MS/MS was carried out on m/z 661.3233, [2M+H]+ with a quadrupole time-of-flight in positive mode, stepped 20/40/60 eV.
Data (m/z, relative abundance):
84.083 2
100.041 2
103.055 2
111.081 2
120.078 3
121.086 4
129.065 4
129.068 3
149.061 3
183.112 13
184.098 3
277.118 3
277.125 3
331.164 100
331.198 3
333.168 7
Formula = C18H22N2O4
Smiles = CC(NC(=O)C1CC(=O)N(CC2CC2)C1)(C(=O)O)c1ccccc1
